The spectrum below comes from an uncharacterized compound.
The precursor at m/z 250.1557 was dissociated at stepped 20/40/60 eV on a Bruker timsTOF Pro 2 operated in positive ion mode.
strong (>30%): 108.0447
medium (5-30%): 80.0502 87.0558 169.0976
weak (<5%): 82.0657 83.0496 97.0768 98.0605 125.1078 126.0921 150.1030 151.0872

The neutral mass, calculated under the [M+H]+ assumption, is 250.1557 - 1.0073 = 249.1484 Da.
The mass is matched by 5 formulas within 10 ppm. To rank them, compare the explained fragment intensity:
C13H19N3O2 +2.8 ppm, 100%
C10H20FN3O3 -1.8 ppm, 16%
C8H20ClN7 +6.2 ppm, 14%
C11H24NO3P -3.8 ppm, 6%
C12H24ClNO2 -4.5 ppm, 0%
Top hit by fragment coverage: C13H19N3O2 [+2.8 ppm, RDBE 6]
So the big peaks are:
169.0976 C8H13N2O2+, loss of C5H7N
125.1078 C7H13N2+, loss of C6H7NO2
108.0447 C6H6NO+, loss of C7H14N2O
87.0558 C3H7N2O+, loss of C10H13NO
80.0502 C5H6N+, loss of C8H14N2O2
Candidate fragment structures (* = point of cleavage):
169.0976 *C(=O)NCCNC(=O)C1CCC1
108.0447 *C(=O)c1cccn1C
80.0502 *c1cccn1C
Final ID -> C1CC(C(=O)NCCNC(=O)c2cccn2C)C1 | C13H19N3O2
